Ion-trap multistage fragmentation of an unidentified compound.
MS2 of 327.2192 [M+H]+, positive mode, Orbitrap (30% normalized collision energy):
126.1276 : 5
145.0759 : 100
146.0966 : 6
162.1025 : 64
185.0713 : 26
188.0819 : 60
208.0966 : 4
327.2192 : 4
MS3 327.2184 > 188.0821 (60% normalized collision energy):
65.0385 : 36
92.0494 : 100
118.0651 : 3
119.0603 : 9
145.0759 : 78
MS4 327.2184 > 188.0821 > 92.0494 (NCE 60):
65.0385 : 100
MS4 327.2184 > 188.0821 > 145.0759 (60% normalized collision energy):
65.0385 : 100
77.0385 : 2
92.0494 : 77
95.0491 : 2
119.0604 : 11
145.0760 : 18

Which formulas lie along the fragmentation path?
C19H27N4O+ -(C9H17N)-> C10H10N3O+ -(CHNO)-> C9H9N2+
FORMULA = C19H26N4O
SMILES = N(C(=O)NC1CCC2CCCC2C1)C(C)c1nc2ccccc2[nH]1
